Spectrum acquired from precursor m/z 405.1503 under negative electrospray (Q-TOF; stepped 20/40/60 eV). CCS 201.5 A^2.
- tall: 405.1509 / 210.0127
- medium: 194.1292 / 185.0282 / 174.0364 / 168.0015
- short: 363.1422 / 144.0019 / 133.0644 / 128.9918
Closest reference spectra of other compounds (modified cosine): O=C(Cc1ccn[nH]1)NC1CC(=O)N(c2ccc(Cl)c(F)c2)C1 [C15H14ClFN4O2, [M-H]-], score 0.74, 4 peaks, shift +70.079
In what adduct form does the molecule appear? [M-H]-
Possible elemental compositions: C21H28ClN2O2P (-0.3 ppm), C20H24ClFN4O2 (+1.0 ppm), C15H29F3N2O3S2 (+1.0 ppm), C19H27N4O2PS (-4.1 ppm), C19H28ClFO6 (+4.3 ppm); 154 CHNOPSFCl formulas within 10 ppm
What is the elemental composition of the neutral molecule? C20H24ClFN4O2
For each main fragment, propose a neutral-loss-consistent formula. 210.0127 C10H6ClFNO-; 194.1292 C10H16N3O-; 185.0282 C8H7ClFN2-; 174.0364 C10H5FNO-; 168.0015 C8H4ClFN-
Proposed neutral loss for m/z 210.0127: C10H17N3O
Predicted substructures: amide, lactam, benzene ring, pyrazole, aryl fluoride, aryl chloride
Give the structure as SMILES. Cc1nn(C(C)C)c(C)c1CC(=O)NC1CC(=O)N(c2ccc(Cl)c(F)c2)C1
Identify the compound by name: N-[1-(4-chloro-3-fluorophenyl)-5-oxopyrrolidin-3-yl]-2-[3,5-dimethyl-1-(propan-2-yl)-1H-pyrazol-4-yl]acetamide
